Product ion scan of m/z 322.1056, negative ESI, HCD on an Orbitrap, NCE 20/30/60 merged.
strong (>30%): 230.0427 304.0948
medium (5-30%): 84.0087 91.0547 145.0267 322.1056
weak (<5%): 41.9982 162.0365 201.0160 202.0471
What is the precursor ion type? [M-H]-. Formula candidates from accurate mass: C15H13N7O2 (-0.6 ppm), C9H20F3N3O4S (+0.7 ppm), C17H16F3NO2 (-1.4 ppm), C10H16F3N7S (-3.5 ppm), C10H21F4N3S2 (+4.9 ppm); 29 CHNOPSFCl formulas within 5 ppm. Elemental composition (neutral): C17H16F3NO2. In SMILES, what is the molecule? c1ccc(CC(O)CNC(=O)c2cccc(C(F)(F)F)c2)cc1.
